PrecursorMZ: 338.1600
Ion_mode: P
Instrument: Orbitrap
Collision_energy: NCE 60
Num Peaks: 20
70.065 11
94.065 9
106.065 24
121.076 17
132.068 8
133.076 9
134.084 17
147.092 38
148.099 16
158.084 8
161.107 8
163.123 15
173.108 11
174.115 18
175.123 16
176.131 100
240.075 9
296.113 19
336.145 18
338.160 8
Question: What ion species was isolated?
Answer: [M+H]+
Question: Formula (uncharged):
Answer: C16H18F3N5
Question: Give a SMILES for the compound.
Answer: C1CCN(c2cc(CNc3nccc(C(F)(F)F)n3)cc(C)n2)C1
